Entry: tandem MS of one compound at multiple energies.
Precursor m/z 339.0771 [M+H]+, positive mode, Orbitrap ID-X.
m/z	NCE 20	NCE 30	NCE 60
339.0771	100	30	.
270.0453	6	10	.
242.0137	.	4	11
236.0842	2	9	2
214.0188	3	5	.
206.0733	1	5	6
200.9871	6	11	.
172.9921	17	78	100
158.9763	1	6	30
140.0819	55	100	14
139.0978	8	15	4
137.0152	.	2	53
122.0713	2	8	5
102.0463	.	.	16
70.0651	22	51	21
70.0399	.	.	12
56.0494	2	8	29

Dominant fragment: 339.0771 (C15H17Cl2N4O+) at low energy, 172.9921 (C8H7Cl2+) at high energy.
fragments: 270.0453 C13H14Cl2NO+; 242.0137 C11H10Cl2NO+; 200.9871 C9H7Cl2O+; 172.9921 C8H7Cl2+; 158.9763 C7H5Cl2+; 139.0978 C6H11N4+; 137.0152 C8H6Cl+; 102.0463 C8H6+
formula: C15H16Cl2N4O
smiles: O=C(CCc1c(Cl)cccc1Cl)N1CC(Cn2ccnn2)C1
